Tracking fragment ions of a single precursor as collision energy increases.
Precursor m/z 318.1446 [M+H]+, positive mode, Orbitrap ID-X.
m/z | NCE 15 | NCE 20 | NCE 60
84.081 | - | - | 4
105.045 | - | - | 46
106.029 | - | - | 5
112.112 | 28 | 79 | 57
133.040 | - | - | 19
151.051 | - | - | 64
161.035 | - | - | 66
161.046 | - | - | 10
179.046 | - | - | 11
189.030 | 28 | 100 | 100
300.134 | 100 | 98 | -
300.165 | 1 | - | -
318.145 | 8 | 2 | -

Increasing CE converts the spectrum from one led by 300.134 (C16H18N3O3+) to one led by 189.030 (C9H5N2O3+).
Q: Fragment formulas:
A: 300.134 C16H18N3O3+, 189.030 C9H5N2O3+, 161.035 C8H5N2O2+, 133.040 C7H5N2O+, 112.112 C7H14N+
Q: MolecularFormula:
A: C16H19N3O4
Q: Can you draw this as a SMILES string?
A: CC(C)(O)C1CCCN1C(=O)c1ccc2[nH]c(=O)c(=O)[nH]c2c1
